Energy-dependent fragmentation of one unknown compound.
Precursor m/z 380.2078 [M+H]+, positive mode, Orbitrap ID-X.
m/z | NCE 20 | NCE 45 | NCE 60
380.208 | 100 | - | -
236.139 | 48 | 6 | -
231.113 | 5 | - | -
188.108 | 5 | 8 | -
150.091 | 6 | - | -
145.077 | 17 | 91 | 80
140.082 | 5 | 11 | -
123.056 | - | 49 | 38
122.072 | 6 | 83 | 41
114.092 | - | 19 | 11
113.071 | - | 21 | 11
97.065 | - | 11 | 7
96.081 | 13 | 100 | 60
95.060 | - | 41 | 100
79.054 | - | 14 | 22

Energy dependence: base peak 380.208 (C21H26N5O2+) at low CE -> 95.060 (C5H7N2+) at high CE.
FRAGMENTS	236.139 C12H18N3O2+, 145.077 C9H9N2+, 140.082 C6H10N3O+, 123.056 C6H7N2O+, 122.072 C6H8N3+, 114.092 C6H12NO+, 97.065 C6H9O+, 96.081 C6H10N+
FORMULA	C21H25N5O2
SMILES	C1(O)CC(Cn2ccnc2-c2ccccc2)CC1NC(=O)Cc1cc(C)[nH]n1
